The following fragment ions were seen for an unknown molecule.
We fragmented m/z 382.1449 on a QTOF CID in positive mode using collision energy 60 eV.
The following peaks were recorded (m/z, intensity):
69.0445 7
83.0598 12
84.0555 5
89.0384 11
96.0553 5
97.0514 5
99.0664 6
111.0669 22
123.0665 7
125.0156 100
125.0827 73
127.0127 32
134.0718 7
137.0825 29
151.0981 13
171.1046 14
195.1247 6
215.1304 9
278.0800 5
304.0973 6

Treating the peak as [M+H]+ leaves a neutral of 382.1449 - 1.0073 = 381.1376 Da.
Entry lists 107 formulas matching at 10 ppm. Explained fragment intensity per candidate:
C18H25ClN3O2P +0.9 ppm, 100%
C15H20FN7O2S -1.8 ppm, 100%
C17H21ClFN5O2 +2.2 ppm, 100%
Candidates C17H21ClFN5O2 and C18H25ClN3O2P share identical fragment coverage; final call C17H21ClFN5O2 (+2.2 ppm, RDBE 9).
Proposed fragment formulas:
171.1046 C7H12FN4+, loss of C10H10ClNO2
151.0981 C7H11N4+, loss of C10H11ClFNO2
137.0825 C6H9N4+, loss of C11H13ClFNO2
125.0827 C5H9N4+, loss of C12H13ClFNO2
125.0156 C7H6Cl+, loss of C10H16FN5O2; chlorobenzyl
111.0669 C4H7N4+, loss of C13H15ClFNO2
89.0384 C7H5+, loss of C10H17ClFN5O2
Substructures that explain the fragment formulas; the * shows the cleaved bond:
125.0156 *Cc1ccc(Cl)cc1
89.0384 *Cc1ccc(*)cc1
Record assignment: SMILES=Cn1c(C(=O)NCc2ccc(Cl)cc2)nnc1N1CCOC(CCF)C1; formula=C17H21ClFN5O2
